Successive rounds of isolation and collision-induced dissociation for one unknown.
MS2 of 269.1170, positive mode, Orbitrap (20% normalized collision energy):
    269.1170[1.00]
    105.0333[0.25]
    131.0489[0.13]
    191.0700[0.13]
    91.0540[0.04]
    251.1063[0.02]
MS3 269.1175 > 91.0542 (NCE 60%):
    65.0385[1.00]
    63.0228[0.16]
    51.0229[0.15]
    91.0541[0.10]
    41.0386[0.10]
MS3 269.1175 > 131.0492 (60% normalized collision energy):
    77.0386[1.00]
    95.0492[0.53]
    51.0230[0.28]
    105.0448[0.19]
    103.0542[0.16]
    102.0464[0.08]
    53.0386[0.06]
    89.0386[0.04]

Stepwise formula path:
C17H17O3+ -(C10H10O3)-> C7H7+
C17H17O3+ -(C8H10O2)-> C9H7O+
Adduct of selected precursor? [M+H]+
Best-fit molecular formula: C17H16O3
Structural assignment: COc1ccc(C=CC(=O)c2ccccc2)cc1OC
Name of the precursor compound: 3,4-Dimethoxychalcone
